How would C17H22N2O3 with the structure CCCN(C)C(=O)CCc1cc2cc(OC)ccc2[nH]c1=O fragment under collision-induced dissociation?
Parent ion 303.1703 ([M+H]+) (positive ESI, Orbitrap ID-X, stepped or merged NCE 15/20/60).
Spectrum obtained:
strong (>30%): 188.0706 [C11H10NO2+] 202.0862 [C12H12NO2+] 230.0811 [C13H12NO3+]
medium (5-30%): 74.0961 [C4H12N+] 160.0756 [C10H10NO+] 184.0756 [C12H10NO+] 303.1703 [C17H23N2O3+]
weak (<5%): 169.0521 [C11H7NO+]
